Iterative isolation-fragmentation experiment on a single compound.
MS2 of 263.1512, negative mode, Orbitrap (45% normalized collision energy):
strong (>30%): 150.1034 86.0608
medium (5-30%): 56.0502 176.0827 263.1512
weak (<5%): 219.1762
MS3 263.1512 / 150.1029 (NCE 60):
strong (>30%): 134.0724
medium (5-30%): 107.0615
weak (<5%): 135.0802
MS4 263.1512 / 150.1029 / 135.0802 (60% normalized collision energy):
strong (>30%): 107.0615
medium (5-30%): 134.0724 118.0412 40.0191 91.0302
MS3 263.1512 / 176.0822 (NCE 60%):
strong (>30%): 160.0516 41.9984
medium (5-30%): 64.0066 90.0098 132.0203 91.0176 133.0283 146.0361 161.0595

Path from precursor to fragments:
C13H19N4O2-, minus C5H7NO2 gives C8H12N3-, minus CH3 gives C7H9N3-
C13H19N4O2-, minus C4H9NO gives C9H10N3O-
1. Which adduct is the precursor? [M-H]-
2. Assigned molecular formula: C13H20N4O2
3. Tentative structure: CC(C)(C)c1ncc(NC(=O)N2CCOCC2)cn1
